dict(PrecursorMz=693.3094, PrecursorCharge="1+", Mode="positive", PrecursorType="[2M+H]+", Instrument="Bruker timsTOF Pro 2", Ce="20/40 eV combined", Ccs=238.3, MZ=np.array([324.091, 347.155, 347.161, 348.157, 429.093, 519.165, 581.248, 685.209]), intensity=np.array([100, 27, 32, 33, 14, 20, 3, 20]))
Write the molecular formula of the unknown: C16H21F3N2O3
